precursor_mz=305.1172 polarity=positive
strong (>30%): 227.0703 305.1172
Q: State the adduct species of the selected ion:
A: [M+H]+
Q: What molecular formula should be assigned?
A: C20H16O3
Q: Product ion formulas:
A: 227.0703 C14H11O3+
Q: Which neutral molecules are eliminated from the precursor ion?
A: C6H6 (benzene) to 227.0703
Q: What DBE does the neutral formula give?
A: 13
Q: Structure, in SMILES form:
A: O=c1oc2c(c(O)c1Cc1ccccc1)-c1ccccc1CC2
Q: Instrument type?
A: Orbitrap ID-X
Q: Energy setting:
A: NCE 20
